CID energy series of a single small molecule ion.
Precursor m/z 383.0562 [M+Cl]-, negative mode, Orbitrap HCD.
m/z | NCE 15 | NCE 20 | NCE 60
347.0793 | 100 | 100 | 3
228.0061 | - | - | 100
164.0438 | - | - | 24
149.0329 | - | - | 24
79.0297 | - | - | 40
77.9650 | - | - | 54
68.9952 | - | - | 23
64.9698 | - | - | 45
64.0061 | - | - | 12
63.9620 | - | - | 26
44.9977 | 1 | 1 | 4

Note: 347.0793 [C13H14F3N4O2S-] is the top peak at low CE, replaced by 228.0061 [C5H5F3N3O2S-] once the energy is high.
1. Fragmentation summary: 347.0793 C13H14F3N4O2S-; 228.0061 C5H5F3N3O2S-; 149.0329 C5H4F3N2-; 79.0297 C4H3N2-; 77.9650 NO2S-; 68.9952 CF3-; 64.9698 HO2S-; 63.9620 O2S-
2. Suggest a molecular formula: C13H15F3N4O2S
3. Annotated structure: Cn1nc(C(F)(F)F)cc1S(=O)(=O)NCCCc1ccccn1
